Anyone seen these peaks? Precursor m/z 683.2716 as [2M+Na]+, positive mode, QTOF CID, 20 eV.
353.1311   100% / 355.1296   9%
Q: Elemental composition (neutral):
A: C15H23FN2O3S
